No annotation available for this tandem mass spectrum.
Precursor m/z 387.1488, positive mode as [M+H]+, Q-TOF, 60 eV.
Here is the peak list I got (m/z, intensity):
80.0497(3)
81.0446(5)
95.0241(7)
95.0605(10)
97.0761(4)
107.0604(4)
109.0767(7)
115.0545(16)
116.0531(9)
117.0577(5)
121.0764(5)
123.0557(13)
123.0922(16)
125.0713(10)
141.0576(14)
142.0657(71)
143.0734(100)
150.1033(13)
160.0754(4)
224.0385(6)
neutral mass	386.1413
precursor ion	C19H23N4O3S+
fragments	143.0734 C10H9N+; 142.0657 C10H8N+; 123.0922 C7H11N2+
formula	C19H22N4O3S
rdbe	11
groups	sulfonamide, benzene ring, pyridine, morpholine, pyrazole
smiles	CCn1cc(C2CN(S(=O)(=O)c3ccc(C)c4ncccc34)CCO2)cn1
